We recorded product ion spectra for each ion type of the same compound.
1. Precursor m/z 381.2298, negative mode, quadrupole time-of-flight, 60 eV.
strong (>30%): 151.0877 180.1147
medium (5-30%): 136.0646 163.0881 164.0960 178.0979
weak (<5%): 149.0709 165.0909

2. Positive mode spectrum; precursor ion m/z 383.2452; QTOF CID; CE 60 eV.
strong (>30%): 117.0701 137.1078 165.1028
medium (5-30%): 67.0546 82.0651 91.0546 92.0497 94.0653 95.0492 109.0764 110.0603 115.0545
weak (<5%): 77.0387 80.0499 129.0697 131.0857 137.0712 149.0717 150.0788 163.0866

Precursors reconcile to 382.2371 from 381.2298 as [M-H]-, 382.2379 from 383.2452 as [M+H]+.
formula: C22H30N4O2
fragments: from the [M-H]- precursor, 180.1147 C9H14N3O-; 164.0960 C9H12N2O-; 163.0881 C9H11N2O-; 151.0877 C8H11N2O-; 136.0646 C7H8N2O-
smiles: n1[nH]c(=O)c(CNC(=O)NC2c3ccccc3CCCC2C)c(CC)c1CC
